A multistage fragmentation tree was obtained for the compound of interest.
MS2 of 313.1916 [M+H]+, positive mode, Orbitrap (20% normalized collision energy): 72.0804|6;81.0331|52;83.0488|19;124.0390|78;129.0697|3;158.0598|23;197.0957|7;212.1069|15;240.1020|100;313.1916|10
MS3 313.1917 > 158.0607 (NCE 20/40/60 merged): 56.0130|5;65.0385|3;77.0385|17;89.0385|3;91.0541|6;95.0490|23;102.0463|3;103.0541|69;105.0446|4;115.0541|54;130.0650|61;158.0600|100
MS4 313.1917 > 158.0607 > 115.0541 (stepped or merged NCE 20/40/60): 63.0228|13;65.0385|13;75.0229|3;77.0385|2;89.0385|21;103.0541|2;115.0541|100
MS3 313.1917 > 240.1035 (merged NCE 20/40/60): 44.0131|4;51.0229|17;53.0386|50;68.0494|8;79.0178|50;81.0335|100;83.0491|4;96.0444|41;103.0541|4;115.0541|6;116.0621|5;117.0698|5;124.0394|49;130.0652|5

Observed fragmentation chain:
C19H25N2O2+ -(C9H17NO)-> C10H8NO+ -(CHNO)-> C9H7+
C19H25N2O2+ -(C4H11N)-> C15H14NO2+
1. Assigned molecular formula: C19H24N2O2
2. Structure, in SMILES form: CCN(CC)Cc1ccc(C(=O)NC2Cc3ccccc3C2)o1
